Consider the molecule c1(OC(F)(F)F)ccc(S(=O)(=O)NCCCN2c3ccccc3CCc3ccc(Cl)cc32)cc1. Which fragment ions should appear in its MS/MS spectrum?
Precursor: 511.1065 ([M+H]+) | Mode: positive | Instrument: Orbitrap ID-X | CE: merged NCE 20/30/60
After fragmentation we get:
strong: m/z 189.027,224.983 [C7H4F3O3S+],229.066,254.010 [C8H7F3NO3S+],282.041 [C10H11F3NO3S+]
medium: m/z 113.040,123.035,179.032,194.097 [C14H12N+],195.104,214.042 [C13H9ClN+],228.058 [C14H11ClN+],230.073 [C14H13ClN+],242.073 [C15H13ClN+],250.147 [C17H18N2+],511.107 [C24H23ClF3N2O3S+]
